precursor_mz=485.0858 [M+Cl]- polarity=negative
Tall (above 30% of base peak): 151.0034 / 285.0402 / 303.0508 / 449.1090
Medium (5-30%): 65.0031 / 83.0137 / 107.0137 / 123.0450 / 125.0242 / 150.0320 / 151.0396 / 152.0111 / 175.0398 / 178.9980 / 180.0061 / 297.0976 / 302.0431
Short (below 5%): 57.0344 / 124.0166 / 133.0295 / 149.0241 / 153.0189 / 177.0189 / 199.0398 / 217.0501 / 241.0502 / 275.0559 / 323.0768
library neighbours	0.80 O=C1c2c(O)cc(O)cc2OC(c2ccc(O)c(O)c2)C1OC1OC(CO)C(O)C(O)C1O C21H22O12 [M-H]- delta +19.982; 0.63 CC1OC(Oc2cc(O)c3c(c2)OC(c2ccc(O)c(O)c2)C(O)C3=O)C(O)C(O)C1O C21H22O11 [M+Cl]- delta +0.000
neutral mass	450.1162
candidate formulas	C21H22O11 (+0.4 ppm), C21H21F3N4S2 (+0.9 ppm), C14H22N6O9S (-1.1 ppm), C34H14N2 (+1.6 ppm), C11H24Cl2F4N6O4 (-1.8 ppm); 162 CHNOPSFCl formulas within 5 ppm
formula	C21H22O11
class	Flavonoids / Flavonoid glycosides
np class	Shikimates and Phenylpropanoids; Flavonoids
smiles	CC1OC(OC2C(=O)c3c(O)cc(O)cc3OC2c2ccc(O)c(O)c2)C(O)C(O)C1O
instrument	Orbitrap ID-X, MSn scans merged into one pseudo-MS2
collision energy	NCE 15/20/40/60 merged
